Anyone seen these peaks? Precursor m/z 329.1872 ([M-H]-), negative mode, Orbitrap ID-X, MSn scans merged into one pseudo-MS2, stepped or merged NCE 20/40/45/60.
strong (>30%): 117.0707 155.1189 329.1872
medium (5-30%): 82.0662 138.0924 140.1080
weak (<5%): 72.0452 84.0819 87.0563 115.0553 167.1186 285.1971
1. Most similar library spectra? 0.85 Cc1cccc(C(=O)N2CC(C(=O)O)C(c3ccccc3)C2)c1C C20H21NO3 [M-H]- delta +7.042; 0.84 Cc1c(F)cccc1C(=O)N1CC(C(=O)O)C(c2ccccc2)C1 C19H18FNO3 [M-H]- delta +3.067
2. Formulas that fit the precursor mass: C10H28FN6O3P (+0.1 ppm), C19H26N2O3 (+0.4 ppm), C9H24F2N8O3 (+1.6 ppm); 14 CHNOPSFCl formulas within 5 ppm
3. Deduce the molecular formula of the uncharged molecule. C19H26N2O3
4. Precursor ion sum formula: C19H25N2O3-
5. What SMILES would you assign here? CC(C(=O)NC1CCCC1)N1CC(C(=O)O)C(c2ccccc2)C1
